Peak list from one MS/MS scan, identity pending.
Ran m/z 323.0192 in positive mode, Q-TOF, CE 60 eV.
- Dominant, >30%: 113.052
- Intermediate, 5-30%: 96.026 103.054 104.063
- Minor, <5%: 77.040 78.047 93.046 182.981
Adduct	[M+H]+
Formula	C14H12BrFN2O
Smiles	CC(C(=O)Nc1ccncc1F)c1ccc(Br)cc1
Name	2-(4-bromophenyl)-N-(3-fluoropyridin-4-yl)propanamide
